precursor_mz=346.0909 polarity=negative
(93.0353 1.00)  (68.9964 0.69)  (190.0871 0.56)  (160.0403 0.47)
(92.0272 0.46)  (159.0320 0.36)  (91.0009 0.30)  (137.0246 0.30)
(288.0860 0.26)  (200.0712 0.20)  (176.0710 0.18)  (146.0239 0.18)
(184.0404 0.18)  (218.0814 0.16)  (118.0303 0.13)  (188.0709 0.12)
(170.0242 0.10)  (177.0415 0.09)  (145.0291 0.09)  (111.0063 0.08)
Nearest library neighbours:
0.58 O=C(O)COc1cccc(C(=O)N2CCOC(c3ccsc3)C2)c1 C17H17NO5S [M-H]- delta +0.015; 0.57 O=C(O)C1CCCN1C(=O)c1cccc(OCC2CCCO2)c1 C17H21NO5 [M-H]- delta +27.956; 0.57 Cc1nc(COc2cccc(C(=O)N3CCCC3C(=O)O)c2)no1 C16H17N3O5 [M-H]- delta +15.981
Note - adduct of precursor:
[M-H]-
Formulas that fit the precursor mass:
C15H16F3NO5 (+0.3 ppm), C8H16F3N7O3S (-1.6 ppm), C10H17ClF3N5O3 (+2.8 ppm), C19H16F3NS (+7.6 ppm), C14H17F3N3O2P (-8.3 ppm); 88 CHNOPSFCl formulas within 10 ppm
Predicted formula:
C15H16F3NO5
Fragment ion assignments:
288.0860 C13H13F3NO3-; 200.0712 C12H10NO2-; 190.0871 C11H12NO2-; 176.0710 C10H10NO2-; 160.0403 C9H6NO2-; 92.0272 C6H4O-; 91.0009 C3HF2O-; 68.9964 CF3-
Lost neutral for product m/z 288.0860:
C2H2O2
Any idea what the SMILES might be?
CC1CN(C(=O)c2cccc(OCC(=O)O)c2)CC(C(F)(F)F)O1
Instrument:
Bruker timsTOF Pro 2
Which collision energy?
60 eV
CCS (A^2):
171.5
